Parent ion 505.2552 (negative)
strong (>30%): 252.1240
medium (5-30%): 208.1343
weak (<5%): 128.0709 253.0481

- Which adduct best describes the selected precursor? [2M-H]-
- Elemental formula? C13H19NO4
- Annotated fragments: 252.1240 C13H18NO4-, 208.1343 C12H18NO2-, 128.0709 C6H10NO2-
- Name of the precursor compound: 1-{7-oxabicyclo[2.2.1]heptane-2-carbonyl}piperidine-3-carboxylic acid
- Inferred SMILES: O=C(O)C1CCCN(C(=O)C2CC3CCC2O3)C1
- Which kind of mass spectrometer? Bruker timsTOF Pro 2
- CE: 40 eV
- CCS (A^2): 220.5
